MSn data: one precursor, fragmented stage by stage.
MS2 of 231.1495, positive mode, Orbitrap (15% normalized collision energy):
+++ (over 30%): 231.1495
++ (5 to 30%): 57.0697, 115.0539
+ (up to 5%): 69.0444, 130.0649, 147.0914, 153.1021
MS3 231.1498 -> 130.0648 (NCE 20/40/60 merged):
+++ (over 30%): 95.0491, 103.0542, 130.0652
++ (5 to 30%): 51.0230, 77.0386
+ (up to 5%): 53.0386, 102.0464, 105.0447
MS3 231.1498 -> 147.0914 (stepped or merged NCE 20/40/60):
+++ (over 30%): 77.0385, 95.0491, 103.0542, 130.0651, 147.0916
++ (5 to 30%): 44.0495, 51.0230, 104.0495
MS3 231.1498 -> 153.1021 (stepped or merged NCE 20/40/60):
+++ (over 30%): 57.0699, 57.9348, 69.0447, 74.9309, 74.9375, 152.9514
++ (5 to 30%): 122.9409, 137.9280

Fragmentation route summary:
C14H19N2O+ -(C5H11NO)-> C9H8N+
C14H19N2O+ -(C5H8O)-> C9H11N2+
C14H19N2O+ -(C6H6)-> C8H13N2O+
1. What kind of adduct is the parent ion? [M+H]+
2. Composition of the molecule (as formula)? C14H18N2O
3. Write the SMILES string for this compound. C1=NN(C(=O)C(C)(C)C)C(c2ccccc2)C1
